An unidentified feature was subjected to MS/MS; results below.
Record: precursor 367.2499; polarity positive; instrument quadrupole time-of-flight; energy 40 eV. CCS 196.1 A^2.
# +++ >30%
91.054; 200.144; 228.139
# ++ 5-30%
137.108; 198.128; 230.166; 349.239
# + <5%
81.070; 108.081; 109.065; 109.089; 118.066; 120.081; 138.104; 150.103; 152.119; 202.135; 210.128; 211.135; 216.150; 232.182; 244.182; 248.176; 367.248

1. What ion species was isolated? [M+H]+
2. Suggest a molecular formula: C22H30N4O
3. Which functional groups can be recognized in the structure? amide; tertiary amine; benzene ring; pyrrolidine; pyrazole
4. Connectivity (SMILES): CCn1nc(C)c(NC(=O)C23CCCC2CN(Cc2ccccc2)C3)c1C
